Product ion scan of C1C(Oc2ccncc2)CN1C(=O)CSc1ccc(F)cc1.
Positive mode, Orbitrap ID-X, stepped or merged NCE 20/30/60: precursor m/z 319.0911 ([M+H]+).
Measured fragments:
mz: 44.9791 56.0493 96.0442 141.0169 162.9737 178.0736 180.0282 180.9844 224.0542 264.0489 319.0910
RelativeIntensity: 9 100 89 24 3 2 3 6 15 3 47
label: [CHS+] [C3H6N+] [C5H6NO+] [C7H6FS+] - [C9H10N2O2+] [C9H7FNS+] - [C11H11FNOS+] - [C16H16FN2O2S+]
